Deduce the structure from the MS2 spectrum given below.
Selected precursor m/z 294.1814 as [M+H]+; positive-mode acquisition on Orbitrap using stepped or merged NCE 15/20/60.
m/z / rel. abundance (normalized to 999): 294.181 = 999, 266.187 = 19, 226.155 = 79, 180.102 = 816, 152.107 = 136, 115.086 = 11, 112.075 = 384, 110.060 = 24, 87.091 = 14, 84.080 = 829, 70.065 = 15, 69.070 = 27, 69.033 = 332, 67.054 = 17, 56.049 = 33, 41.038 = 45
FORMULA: C15H23N3O3
GROUPS: amide; lactam; piperidine; piperazine
SMILES: C(=O)(C1CCCN(C(=O)C2CC2)C1)N1CCNC(=O)C1C
